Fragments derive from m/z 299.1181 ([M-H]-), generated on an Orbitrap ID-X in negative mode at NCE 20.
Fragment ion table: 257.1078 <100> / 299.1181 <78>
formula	C20H16N2O
fragments	257.1078 C18H13N2-
class	Carbazoles
smiles	CC(=O)Nc1ccccc1-c1cccc2c1[nH]c1ccccc12
name	GeA-69
